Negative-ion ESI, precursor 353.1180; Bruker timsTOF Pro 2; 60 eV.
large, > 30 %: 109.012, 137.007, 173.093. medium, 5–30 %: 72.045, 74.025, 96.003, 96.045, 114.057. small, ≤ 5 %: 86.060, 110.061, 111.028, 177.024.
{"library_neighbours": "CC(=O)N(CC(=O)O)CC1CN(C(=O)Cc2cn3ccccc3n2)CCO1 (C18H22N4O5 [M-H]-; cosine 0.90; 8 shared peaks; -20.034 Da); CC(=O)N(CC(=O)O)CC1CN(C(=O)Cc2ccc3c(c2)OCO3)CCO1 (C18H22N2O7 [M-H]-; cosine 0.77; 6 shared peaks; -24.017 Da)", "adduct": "[M-H]-", "neutral_mass": "354.1249", "candidate_formulas": "C16H22N2O5S (+0.9 ppm), C19H27ClS2 (+2.8 ppm), C15H27ClO5S (-4.2 ppm); 91 CHNOPSFCl formulas within 10 ppm", "formula": "C16H22N2O5S", "diagnostic_ions": "74.025 = glycinate", "name": "2-[N-({4-[2-(5-methylthiophen-2-yl)acetyl]morpholin-2-yl}methyl)acetamido]acetic acid", "smiles": "CC(=O)N(CC(=O)O)CC1CN(C(=O)Cc2ccc(C)s2)CCO1"}
